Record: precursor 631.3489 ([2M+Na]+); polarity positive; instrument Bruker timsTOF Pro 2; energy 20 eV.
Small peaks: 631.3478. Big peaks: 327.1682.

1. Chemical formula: C17H24N2O3
2. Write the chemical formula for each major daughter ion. 327.1682 C17H24N2NaO3+
